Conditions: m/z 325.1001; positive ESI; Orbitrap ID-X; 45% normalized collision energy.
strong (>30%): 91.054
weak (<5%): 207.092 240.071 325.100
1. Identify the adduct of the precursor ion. [M+H]+
2. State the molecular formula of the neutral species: C18H16N2O2S
3. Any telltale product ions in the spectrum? 91.054 = benzyl/tropylium
4. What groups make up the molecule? lactone; thioether; benzene ring; imidazole
5. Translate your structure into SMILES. c1cccc(Cn2c(SC3CCOC3=O)nc3ccccc32)c1
